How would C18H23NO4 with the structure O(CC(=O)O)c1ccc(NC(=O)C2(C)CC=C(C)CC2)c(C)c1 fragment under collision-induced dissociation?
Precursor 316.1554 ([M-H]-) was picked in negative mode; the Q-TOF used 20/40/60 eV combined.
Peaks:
<mzs>316.156 272.167 258.151 242.156 190.087 148.040 134.024 121.053</mzs>
<intensities>0.203 0.057 1.000 0.022 0.029 0.033 0.052 0.153</intensities>
<ann>"C18H22NO4-" "C17H22NO2-" "C16H20NO2-" "C16H20NO-" "C11H12NO2-" "C8H6NO2-" "C7H4NO2-" "C7H7NO-"</ann>
